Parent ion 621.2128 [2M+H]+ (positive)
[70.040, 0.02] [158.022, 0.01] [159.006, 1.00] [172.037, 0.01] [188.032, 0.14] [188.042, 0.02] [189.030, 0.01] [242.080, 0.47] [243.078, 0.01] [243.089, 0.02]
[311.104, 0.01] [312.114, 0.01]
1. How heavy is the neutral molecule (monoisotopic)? 310.1041
2. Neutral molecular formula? C14H13F3N4O
3. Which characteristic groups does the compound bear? amide, benzene ring, piperidine, aryl fluoride
4. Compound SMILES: O=C(c1ccc(F)c(F)c1F)N1CCC(n2ccnn2)CC1
5. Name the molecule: 4-(1H-1,2,3-triazol-1-yl)-1-(2,3,4-trifluorobenzoyl)piperidine
6. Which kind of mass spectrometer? Bruker timsTOF Pro 2
7. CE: 60 eV
8. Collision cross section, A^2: 240.1
